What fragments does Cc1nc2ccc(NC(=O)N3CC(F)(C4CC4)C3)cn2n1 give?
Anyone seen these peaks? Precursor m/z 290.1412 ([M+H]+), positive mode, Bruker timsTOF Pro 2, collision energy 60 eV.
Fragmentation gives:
    (79.029, 9)
    (91.030, 14)
    (106.040, 31)
    (107.024, 32)
    (119.025, 39)
    (132.057, 5)
    (134.035, 24)
    (175.062, 100)
Ion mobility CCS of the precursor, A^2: 173.1
